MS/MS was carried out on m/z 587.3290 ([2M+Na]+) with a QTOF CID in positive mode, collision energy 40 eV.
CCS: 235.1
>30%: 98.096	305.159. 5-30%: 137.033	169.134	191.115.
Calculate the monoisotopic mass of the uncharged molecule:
282.1692
Formula:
C13H22N4O3
Can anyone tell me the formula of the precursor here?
C26H44N8NaO6+
Identity:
N-ethyl-2-[5-(methoxymethyl)-1,2,4-oxadiazol-3-yl]azepane-1-carboxamide
2D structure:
CCNC(=O)N1CCCCCC1c1noc(COC)n1
